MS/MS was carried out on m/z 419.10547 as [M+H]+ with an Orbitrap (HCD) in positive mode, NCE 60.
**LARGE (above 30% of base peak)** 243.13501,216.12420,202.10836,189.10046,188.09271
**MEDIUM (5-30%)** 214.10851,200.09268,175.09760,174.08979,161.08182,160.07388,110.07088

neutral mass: 418.0979
formula: C18H19ClN6O2S
fragments: 243.13501 C12H15N6+; 216.12420 C11H14N5+; 202.10836 C10H12N5+; 189.10046 C9H11N5+; 188.09271 C9H10N5+; 174.08979 C9H10N4+; 161.08182 C8H9N4+; 160.07388 C8H8N4+
smiles: O=S(=O)(c1cccc(Cl)c1)N1CCN(c2cnn3c(C4CC4)nnc3c2)CC1
name: 1-(3-CHLOROBENZENESULFONYL)-4-{3-CYCLOPROPYL-[1,2,4]TRIAZOLO[4,3-B]PYRIDAZIN-7-YL}PIPERAZINE
